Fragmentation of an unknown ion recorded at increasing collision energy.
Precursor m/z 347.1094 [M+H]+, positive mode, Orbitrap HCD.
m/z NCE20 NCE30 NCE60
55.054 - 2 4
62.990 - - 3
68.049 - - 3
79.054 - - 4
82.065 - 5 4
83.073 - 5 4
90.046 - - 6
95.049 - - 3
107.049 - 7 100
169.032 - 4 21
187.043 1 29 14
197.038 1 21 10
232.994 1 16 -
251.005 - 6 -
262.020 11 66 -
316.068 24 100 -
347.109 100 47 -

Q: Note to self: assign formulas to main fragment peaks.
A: 316.068 C13H18NO4S2+; 262.020 C9H12NO4S2+; 232.994 C8H9O4S2+; 169.032 C8H9O2S+
Q: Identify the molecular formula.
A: C14H22N2O4S2
Q: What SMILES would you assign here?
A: CNC1CCN(S(=O)(=O)c2cc(S(C)(=O)=O)ccc2C)CC1
